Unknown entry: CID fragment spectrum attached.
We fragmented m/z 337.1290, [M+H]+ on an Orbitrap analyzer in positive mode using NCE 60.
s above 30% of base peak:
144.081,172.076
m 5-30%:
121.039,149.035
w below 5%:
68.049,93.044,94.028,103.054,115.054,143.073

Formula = C18H16N4O3
Smiles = Cn1c(=O)c(CNC(=O)c2cccnc2C(N)=O)cc2ccccc21
